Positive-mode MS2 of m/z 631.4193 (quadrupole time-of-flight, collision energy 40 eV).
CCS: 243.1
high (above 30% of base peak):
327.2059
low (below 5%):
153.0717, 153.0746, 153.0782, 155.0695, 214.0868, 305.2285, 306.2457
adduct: [2M+Na]+
formula: C18H28N2O2
smiles: N1(C(=O)NC(C)CCc2ccc(O)cc2)CCCCCCC1
